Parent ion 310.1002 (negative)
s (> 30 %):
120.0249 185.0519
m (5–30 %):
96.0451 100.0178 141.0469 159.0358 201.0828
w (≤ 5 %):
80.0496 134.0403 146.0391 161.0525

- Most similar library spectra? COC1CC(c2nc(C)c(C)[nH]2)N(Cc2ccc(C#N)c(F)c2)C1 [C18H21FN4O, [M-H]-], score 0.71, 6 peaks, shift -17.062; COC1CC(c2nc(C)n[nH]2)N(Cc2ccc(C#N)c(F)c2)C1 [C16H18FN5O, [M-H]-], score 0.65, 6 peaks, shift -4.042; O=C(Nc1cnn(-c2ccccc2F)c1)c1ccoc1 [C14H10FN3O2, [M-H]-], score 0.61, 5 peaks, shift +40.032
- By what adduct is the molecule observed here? [M+HCOO]-
- What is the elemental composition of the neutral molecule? C13H13F2N3O
- What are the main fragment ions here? 201.0828 C12H10FN2-; 185.0519 C11H6FN2-; 159.0358 C9H4FN2-; 120.0249 C7H3FN-; 100.0178 C7H2N-
- In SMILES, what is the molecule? N#Cc1cc(CN2CC(F)CC2C(N)=O)ccc1F
- Instrument: Bruker timsTOF Pro 2
- Collision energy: 40 eV
- CCS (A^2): 166.9
